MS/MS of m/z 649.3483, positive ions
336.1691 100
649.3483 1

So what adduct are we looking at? [2M+Na]+
Neutral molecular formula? C18H23N3O2
What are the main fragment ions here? 336.1691 C18H23N3NaO2+
MS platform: Bruker timsTOF Pro 2
Which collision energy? 20 eV
Collision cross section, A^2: 251.3
